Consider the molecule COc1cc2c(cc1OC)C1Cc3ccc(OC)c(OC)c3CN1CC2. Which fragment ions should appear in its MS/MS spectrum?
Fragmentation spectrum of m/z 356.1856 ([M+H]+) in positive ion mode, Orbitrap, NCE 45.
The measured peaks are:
<mz>192.1021 165.0912 150.0675 177.0788 190.0864</mz>
<intensity>999 209 64 30 26</intensity>
<assignment>"C11H14NO2+" "C10H13O2+" "C9H10O2+" "C10H11NO2+" "C11H12NO2+"</assignment>
